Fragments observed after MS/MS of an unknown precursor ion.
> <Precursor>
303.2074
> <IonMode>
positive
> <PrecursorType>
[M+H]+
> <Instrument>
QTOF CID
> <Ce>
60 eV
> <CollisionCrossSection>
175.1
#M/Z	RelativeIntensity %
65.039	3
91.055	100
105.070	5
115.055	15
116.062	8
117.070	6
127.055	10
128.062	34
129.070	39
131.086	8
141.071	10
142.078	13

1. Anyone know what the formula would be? C18H26N2O2
2. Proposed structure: O=C(NCC1CCC1)NCC1(c2ccccc2)CCOCC1
3. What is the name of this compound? 3-(cyclobutylmethyl)-1-[(4-phenyloxan-4-yl)methyl]urea
